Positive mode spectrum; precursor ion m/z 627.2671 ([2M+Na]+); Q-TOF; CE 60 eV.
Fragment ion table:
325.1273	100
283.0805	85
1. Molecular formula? C15H18N4O3
2. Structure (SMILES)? CC(C)OC(=O)CCNC(=O)c1cnn(-c2ccccc2)n1
